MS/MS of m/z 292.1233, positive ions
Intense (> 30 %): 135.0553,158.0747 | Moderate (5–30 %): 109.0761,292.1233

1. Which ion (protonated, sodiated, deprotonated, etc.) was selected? [M+H]+
2. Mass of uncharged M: 291.1154
3. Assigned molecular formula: C13H17N5OS
4. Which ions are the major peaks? 158.0747 C6H12N3S+; 135.0553 C7H7N2O+; 109.0761 C6H9N2+
5. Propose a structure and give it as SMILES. O=C(NCc1cccnc1)Nc1nc(C(C)(C)C)ns1
6. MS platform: Orbitrap ID-X
7. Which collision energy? NCE 20%
